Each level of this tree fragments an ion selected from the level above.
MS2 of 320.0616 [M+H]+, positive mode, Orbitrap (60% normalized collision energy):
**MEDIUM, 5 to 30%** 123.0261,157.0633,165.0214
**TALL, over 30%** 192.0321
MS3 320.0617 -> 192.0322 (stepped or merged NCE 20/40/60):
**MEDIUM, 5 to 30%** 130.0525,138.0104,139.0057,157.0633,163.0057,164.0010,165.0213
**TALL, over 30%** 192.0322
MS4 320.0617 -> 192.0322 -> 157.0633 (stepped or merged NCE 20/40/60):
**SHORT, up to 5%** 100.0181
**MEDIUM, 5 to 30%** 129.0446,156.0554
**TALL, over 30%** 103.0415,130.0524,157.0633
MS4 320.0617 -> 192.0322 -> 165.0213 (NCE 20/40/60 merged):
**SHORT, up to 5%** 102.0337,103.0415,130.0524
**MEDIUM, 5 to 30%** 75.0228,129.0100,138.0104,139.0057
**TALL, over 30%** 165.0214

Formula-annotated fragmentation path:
C15H15ClN3OS+ -(C6H8OS)-> C9H7ClN3+ -(Cl)-> C9H7N3+
C15H15ClN3OS+ -(C6H8OS)-> C9H7ClN3+ -(CHN)-> C8H6ClN2+
1. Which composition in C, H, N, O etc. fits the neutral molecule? C15H14ClN3OS
2. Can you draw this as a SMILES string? OC(CCNc1ncnc2ccc(Cl)cc12)c1ccsc1
